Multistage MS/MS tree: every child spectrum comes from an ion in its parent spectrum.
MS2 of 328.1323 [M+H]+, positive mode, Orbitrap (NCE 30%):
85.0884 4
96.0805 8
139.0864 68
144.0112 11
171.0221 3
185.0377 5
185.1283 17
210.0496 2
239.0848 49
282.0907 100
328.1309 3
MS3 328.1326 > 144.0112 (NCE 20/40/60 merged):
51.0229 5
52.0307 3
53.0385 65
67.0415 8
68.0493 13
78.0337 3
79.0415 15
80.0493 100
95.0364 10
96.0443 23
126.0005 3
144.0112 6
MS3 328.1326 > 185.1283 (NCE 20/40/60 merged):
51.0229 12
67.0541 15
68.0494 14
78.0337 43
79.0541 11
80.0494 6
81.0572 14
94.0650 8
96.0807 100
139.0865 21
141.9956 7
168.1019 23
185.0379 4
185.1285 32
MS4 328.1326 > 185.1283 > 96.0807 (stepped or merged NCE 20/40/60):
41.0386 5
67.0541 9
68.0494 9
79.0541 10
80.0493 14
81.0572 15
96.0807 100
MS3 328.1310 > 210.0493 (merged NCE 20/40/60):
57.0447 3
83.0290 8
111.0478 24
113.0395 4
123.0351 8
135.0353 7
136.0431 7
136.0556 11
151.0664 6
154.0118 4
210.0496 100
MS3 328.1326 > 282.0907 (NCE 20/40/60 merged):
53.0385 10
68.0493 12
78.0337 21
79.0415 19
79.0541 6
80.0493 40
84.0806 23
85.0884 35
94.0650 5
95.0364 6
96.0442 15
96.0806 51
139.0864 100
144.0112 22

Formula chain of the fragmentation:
C14H22N3O4S+ -(C9H16N2O2)-> C5H6NO2S+
C14H22N3O4S+ -(C5H5NO2S)-> C9H17N2O2+ -(C3H7NO2)-> C6H10N+
C14H22N3O4S+ -(C2H6O)-> C12H16N3O3S+
{"formula": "C14H21N3O4S", "smiles": "CCOC(=O)NCC1CCN(S(=O)(=O)c2cccnc2)CC1"}
